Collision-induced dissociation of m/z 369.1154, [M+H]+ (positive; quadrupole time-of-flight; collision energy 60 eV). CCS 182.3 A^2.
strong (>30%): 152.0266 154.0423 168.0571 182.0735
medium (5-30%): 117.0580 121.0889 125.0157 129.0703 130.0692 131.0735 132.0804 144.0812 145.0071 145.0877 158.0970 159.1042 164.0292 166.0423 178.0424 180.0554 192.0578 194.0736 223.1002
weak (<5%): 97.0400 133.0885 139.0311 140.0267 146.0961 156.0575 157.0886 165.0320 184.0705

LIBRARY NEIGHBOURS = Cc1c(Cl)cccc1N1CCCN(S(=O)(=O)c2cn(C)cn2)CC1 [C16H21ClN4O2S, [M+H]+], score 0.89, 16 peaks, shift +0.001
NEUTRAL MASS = 368.1074
CANDIDATE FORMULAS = C11H24ClF2N2O5P (+0.5 ppm), C16H21ClN4O2S (+2.0 ppm), C10H17FN6O8 (-2.9 ppm), C11H21FN6O3S2 (-5.3 ppm), C16H17F5O4 (+9.3 ppm); 129 CHNOPSFCl formulas within 10 ppm
FORMULA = C16H21ClN4O2S
PRECURSOR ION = C16H22ClN4O2S+
SMILES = Cc1c(Cl)cccc1N1CCCN(S(=O)(=O)c2cnn(C)c2)CC1
